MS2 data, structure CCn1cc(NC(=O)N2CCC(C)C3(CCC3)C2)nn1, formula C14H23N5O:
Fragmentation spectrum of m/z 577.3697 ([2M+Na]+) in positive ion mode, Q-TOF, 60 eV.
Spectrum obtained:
DOMINANT: 300.179, 161.044. INTERMEDIATE: 245.162, 106.051. MINOR: 246.172.
CCS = 252.3
